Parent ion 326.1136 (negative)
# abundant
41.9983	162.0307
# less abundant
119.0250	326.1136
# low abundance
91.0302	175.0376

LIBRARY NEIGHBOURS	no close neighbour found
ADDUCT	[M-H]-
NEUTRAL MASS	327.1219
FORMULA	C17H17N3O4
SMILES	COc1ccc(CCn2c(=O)[nH]c3cccnc3c2=O)cc1OC
INSTRUMENT	Orbitrap ID-X, MSn scans merged into one pseudo-MS2
COLLISION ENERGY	merged NCE 20/40/45/60
